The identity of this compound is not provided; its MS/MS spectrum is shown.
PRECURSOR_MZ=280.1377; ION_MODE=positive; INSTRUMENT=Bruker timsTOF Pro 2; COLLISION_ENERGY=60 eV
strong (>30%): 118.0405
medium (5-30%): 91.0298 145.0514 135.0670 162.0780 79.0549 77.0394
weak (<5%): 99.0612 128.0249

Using [M+H]+, the arithmetic 280.1377 - 1.0073 gives 279.1304 Da for M.
formula_candidates=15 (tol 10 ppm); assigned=C13H15F2N5; error=+3.1 ppm; rdbe=8
The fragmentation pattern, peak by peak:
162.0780 C7H8N5+, loss of C6H8F2
145.0514 C7H5N4+, loss of C6H11F2N
99.0612 C6H8F+, loss of C7H8FN5
79.0549 C6H7+, loss of C7H9F2N5
77.0394 C6H5+, loss of C7H11F2N5
Rough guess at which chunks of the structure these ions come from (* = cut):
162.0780 *Nc1ncnc2nc(N)ccc12
145.0514 *c1ncnc2nc(N)ccc12
Final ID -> Nc1ccc2c(NC3CCC(F)(F)CC3)ncnc2n1 | C13H15F2N5
